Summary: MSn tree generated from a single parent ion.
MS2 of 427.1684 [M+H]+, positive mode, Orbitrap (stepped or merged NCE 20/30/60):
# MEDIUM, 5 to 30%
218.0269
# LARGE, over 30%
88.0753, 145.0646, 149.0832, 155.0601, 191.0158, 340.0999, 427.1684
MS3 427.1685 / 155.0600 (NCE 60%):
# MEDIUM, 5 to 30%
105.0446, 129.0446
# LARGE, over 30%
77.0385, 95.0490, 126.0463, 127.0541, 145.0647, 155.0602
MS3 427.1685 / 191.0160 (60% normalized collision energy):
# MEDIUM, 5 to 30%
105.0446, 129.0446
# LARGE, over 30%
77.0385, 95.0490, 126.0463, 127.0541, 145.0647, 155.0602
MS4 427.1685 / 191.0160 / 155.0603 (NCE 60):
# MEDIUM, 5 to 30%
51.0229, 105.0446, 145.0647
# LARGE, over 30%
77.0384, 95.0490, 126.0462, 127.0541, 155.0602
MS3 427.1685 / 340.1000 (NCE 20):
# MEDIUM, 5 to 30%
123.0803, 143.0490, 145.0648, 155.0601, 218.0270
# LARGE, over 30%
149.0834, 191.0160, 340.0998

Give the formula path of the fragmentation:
C23H27N2O4S+, minus C13H20N2O2 gives C10H7O2S+
C23H27N2O4S+, minus C4H9NO gives C19H18NO3S+
From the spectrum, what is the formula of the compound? C23H26N2O4S. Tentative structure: COc1cccc(C(CNS(=O)(=O)c2cccc3ccccc23)N2CCOCC2)c1.
